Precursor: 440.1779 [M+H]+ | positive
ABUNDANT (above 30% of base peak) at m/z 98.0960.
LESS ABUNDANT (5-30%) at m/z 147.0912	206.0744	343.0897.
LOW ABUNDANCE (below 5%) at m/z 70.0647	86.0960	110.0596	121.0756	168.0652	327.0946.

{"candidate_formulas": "C15H25F3N7O3P (-0.5 ppm), C28H26NO2P (+1.2 ppm), C25H27FNO3P (-1.4 ppm), C21H24F3N3O4 (-2.9 ppm); 91 CHNOPSFCl formulas within 5 ppm", "formula": "C21H24F3N3O4", "groups": "amide; methoxy; tertiary amine; benzene ring; pyridine; piperidine; trifluoromethyl", "smiles": "c1cc(OC(F)(F)F)ccc1NC(=O)Cn1cc(OC)c(=O)cc1CN1CCCCC1", "instrument": "Orbitrap ID-X", "collision_energy": "NCE 45"}
